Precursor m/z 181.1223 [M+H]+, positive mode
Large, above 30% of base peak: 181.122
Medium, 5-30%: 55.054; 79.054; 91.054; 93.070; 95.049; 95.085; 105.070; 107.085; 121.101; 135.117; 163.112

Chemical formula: C11H16O2. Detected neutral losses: H2O (water) to 163.112; CH2O2 (formic acid (or H2O + CO)) to 135.117. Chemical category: Benzofurans. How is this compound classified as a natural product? Terpenoids > Apocarotenoids > Apocarotenoids (β-). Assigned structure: CC1(C)CCCC2(C)OC(=O)C=C12. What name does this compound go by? Dihydroactinidiolide. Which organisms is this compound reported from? Nicotiana tabacum, Vitis vinifera, Centipeda minima, Actinidia polygama and 2 more. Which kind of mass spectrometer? Orbitrap ID-X. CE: stepped or merged NCE 20/30/60.
